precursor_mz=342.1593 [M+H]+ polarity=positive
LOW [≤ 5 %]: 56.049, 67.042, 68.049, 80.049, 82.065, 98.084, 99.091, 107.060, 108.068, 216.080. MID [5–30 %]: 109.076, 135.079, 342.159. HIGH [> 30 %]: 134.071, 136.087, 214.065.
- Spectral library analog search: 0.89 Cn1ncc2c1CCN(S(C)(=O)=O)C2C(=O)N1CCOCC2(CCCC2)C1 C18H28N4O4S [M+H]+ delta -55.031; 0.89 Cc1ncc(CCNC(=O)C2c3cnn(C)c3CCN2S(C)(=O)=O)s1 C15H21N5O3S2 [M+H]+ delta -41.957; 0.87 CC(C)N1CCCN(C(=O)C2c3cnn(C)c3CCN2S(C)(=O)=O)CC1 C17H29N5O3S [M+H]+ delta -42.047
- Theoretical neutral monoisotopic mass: 341.1522
- Molecular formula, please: C14H23N5O3S
- Which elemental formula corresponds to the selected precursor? C14H24N5O3S+
- Write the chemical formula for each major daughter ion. 214.065 C8H12N3O2S+, 136.087 C7H10N3+, 135.079 C7H9N3+, 134.071 C7H8N3+, 109.076 C6H9N2+
- SMILES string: CN1CCN(C(=O)C2c3cnn(C)c3CCN2S(C)(=O)=O)CC1
- Instrument: Orbitrap ID-X, MSn scans merged into one pseudo-MS2
- Which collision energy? NCE 20/30/40/60 merged
